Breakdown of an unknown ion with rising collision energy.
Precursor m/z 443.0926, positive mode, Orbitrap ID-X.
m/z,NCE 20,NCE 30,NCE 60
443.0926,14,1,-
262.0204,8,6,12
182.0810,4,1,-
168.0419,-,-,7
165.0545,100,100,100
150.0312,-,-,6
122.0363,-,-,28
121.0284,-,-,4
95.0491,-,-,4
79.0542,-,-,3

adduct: [M+H]+
fragments: 262.0204 C12H9ClN3S+, 165.0545 C9H9O3+
formula: C21H19ClN4O3S
smiles: COc1cccc(C(=O)NCCc2csc3nc(-c4ccc(Cl)cc4)nn23)c1OC
